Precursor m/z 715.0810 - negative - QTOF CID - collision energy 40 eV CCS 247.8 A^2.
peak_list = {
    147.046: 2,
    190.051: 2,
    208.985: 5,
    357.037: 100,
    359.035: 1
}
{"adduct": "[2M-H]-", "formula": "C17H14N2O3S2", "fragments": "357.037 C17H13N2O3S2-; 208.985 C8H5N2OS2-", "smiles": "O=C(O)CC(NC(=O)c1cnc(-c2ccsc2)s1)c1ccccc1"}
